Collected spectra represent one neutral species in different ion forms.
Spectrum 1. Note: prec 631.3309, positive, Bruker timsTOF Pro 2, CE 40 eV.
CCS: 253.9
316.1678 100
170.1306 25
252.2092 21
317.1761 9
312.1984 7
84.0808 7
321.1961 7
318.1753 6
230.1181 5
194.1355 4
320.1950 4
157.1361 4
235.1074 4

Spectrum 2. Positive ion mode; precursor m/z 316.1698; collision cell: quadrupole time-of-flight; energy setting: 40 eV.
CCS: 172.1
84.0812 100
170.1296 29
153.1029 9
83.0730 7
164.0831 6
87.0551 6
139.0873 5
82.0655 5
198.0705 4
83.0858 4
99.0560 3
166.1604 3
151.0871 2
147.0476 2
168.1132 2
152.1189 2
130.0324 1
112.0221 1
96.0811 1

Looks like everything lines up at 315.1618 from 631.3309 as [2M+H]+, 315.1625 from 316.1698 as [M+H]+ neutral.
- MolecularFormula: C14H25N3O3S
- Major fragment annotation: from the [2M+H]+ precursor, 316.1678 C14H26N3O3S+; 170.1306 C8H16N3O+; 84.0808 C5H10N+
- Can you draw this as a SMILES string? CC(CS(=O)(=O)N1CCCC(N2CCNC2=O)C1)C1CC1
- Proposed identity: 1-[1-(2-cyclopropylpropanesulfonyl)piperidin-3-yl]imidazolidin-2-one
